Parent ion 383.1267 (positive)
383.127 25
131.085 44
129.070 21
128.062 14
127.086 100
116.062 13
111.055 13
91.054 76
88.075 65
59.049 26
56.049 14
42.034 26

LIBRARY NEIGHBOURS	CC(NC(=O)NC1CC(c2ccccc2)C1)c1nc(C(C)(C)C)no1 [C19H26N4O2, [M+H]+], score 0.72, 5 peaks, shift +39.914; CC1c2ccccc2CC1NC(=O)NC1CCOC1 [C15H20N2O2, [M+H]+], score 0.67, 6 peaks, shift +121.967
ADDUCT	[M+H]+
CANDIDATE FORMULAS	C17H22N2O6S (-1.1 ppm), C11H21F3N2O9 (-1.3 ppm), C23H20F2OS (-2.3 ppm), C10H19FN8O5S (+2.9 ppm), C10H22N8O4S2 (-2.9 ppm); 73 CHNOPSFCl formulas within 5 ppm
FORMULA	C17H22N2O6S
PRECURSOR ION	C17H23N2O6S+
SMILES	COCCN1CN(S(=O)(=O)c2cc(C(=O)O)cc3c2CCCC3)CC1=O
INSTRUMENT	Orbitrap ID-X, MSn scans merged into one pseudo-MS2
COLLISION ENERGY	stepped or merged NCE 20/30/40/60
